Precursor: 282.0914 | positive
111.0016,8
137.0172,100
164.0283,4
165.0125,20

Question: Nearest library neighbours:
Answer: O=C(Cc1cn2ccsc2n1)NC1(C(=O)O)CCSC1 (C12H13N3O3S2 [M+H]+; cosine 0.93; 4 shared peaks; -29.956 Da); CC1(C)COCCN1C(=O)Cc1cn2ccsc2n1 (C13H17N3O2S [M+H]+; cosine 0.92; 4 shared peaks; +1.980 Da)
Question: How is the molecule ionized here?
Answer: [M+H]+
Question: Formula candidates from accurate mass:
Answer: C20H11NO (+0.2 ppm), C12H15N3O3S (+2.5 ppm), C12H15F4NS (-7.2 ppm); 32 CHNOPSFCl formulas within 10 ppm
Question: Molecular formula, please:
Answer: C12H15N3O3S
Question: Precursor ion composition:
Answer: C12H16N3O3S+
Question: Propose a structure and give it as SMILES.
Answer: COC(=O)C(C)(C)NC(=O)Cc1cn2ccsc2n1
Question: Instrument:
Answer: Bruker timsTOF Pro 2
Question: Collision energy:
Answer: 40 eV
Question: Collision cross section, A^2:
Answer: 163.5
